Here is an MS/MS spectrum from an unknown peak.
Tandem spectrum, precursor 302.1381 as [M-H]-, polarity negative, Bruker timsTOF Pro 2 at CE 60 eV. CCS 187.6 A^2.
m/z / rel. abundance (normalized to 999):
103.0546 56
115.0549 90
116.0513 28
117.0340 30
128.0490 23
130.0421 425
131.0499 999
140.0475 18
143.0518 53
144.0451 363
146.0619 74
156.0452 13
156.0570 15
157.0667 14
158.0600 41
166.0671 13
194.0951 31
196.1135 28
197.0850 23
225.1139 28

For [M-H]- the neutral molecule weighs 302.1381 + 1.0073 = 303.1454.
26 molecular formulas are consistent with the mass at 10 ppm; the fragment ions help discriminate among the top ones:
C13H17N7O2 +3.3 ppm, 97%
C17H21NO4 -5.5 ppm, 98%
C18H19F2NO +6.3 ppm, 97%
C18H17N5 -10.0 ppm, 93%
In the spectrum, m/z 196.1135 is attributed to C14H14N- from C17H21NO4, which C13H17N7O2 cannot reproduce.
Most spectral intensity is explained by C17H21NO4; it sits at -5.5 ppm with RDBE 8.
How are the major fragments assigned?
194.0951 C14H12N-, loss of C3H8O4
158.0600 C10H8NO-, loss of C7H12O3
146.0619 C9H8NO-, loss of C8H12O3
144.0451 C9H6NO-, loss of C8H14O3
143.0518 C10H7O-, loss of C7H13NO3
131.0499 C9H7O-, loss of C8H13NO3
130.0421 C9H6O-, loss of C8H14NO3
115.0549 C9H7-, loss of C8H13NO4
103.0546 C8H7-, loss of C9H13NO4
Annotated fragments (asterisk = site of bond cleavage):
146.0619 *N(*)C(=O)C1Cc2ccccc21
144.0451 *N(*)C(=O)C1Cc2ccccc21
131.0499 *C(=O)C1Cc2ccccc21
130.0421 *C(=O)C1Cc2ccccc21
All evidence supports C17H21NO4 with the connectivity COCC1(C(=O)O)CCCN(C(=O)C2Cc3ccccc32)C1.
